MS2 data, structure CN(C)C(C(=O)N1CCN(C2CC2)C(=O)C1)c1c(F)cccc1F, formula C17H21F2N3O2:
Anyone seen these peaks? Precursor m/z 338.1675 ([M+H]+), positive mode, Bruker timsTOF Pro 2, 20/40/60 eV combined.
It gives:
>30%: 170.078 [C9H10F2N+]. 5-30%: 127.036 [C7H5F2+], 338.168 [C17H22F2N3O2+]. <5%: 109.045 [C7H6F+], 138.072 [C8H9FN+], 154.047 [C8H6F2N+], 265.115 [C14H15F2N2O+].
